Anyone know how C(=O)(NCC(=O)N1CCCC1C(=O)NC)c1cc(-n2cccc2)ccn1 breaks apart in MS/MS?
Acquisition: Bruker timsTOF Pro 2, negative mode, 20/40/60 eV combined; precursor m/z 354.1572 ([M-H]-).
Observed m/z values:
large, above 30% of base peak: 200.0824; 226.0622; 354.1582
medium, 5-30%: 127.0872; 142.0401; 143.0605; 153.0669; 172.0881; 181.0648; 182.0719; 186.0663; 257.1045; 297.1368
small, below 5%: 99.0553; 110.0607; 113.0345; 155.0601; 323.1160
